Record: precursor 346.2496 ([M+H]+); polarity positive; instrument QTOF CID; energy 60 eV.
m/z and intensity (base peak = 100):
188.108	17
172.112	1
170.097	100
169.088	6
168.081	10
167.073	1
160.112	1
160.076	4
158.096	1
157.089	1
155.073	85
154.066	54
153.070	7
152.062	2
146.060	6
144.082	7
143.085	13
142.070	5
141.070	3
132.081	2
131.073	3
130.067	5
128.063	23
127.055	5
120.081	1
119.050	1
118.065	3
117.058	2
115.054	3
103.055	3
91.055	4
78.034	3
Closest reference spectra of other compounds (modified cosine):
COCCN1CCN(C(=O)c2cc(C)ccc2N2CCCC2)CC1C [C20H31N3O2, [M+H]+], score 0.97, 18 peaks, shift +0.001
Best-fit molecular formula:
C20H31N3O2
Contained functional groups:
amide, tertiary amine, aniline nitrogen, benzene ring, morpholine, pyrrolidine
Compound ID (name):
N-[2-(3,3-dimethylmorpholin-4-yl)ethyl]-5-methyl-2-(pyrrolidin-1-yl)benzamide
Connectivity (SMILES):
Cc1ccc(N2CCCC2)c(C(=O)NCCN2CCOCC2(C)C)c1
